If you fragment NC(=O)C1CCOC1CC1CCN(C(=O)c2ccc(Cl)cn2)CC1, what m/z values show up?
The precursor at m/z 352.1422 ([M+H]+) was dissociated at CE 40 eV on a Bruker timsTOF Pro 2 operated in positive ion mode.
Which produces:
77.039:3[C6H5+] 79.054:2[C6H7+] 91.054:6[C7H7+] 93.070:9[C7H9+] 105.070:5[C8H9+] 107.086:4[C8H11+] 111.995:78[C5H3ClN+] 130.006:5 133.102:5[C10H13+] 139.990:100[C6H3ClNO+] 157.017:4[C6H6ClN2O+] 158.001:3 161.097:5[C11H13O+] 169.017:33[C7H6ClN2O+] 178.123:6[C11H16NO+] 195.150:6[C11H19N2O+] 221.048:14[C11H10ClN2O+] 249.080:7[C13H14ClN2O+] 267.090:16[C13H16ClN2O2+] 335.116:22[C17H20ClN2O3+]
